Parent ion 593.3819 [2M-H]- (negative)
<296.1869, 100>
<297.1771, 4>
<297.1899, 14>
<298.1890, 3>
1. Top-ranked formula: C16H27NO4
2. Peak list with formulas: 296.1869 C16H26NO4-
3. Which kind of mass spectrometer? Bruker timsTOF Pro 2
4. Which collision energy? 20 eV
5. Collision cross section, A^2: 262.5
